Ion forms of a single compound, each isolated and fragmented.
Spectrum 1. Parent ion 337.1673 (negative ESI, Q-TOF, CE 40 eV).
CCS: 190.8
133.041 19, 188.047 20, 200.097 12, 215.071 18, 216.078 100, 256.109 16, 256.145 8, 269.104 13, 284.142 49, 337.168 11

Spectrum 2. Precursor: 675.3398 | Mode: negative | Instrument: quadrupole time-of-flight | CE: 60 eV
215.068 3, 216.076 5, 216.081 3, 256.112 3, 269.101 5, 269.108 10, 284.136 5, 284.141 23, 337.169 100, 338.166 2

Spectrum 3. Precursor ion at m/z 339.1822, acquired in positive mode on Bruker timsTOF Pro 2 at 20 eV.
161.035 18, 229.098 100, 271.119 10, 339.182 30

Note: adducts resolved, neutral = 338.1746 from 337.1673 as [M-H]-; 338.1735 from 675.3398 as [2M-H]-; 338.1749 from 339.1822 as [M+H]+.
FORMULA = C19H22N4O2
FRAGMENTS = from the [2M-H]- precursor, 337.169 C19H21N4O2-, 284.141 C16H18N3O2-, 216.076 C11H10N3O2-
SMILES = N(CCC#N)(C(=O)c1ccc2c(c1)[nH]c(=O)n2C1CCCC1)C1CC1
